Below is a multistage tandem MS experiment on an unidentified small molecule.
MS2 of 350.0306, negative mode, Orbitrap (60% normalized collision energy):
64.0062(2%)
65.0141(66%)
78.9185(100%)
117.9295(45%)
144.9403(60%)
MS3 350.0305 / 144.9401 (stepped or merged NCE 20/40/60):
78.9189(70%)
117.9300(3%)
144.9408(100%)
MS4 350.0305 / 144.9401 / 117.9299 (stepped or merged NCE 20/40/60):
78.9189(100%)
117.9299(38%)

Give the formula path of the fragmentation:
C15H14BrFN3O-, minus C12H12FNO gives C3H2BrN2-, minus CHN gives C2HBrN-
1. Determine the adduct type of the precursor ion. [M-H]-
2. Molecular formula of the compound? C15H15BrFN3O
3. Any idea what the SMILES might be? O=C(c1[nH]ncc1Br)N1CCCC1Cc1cccc(F)c1
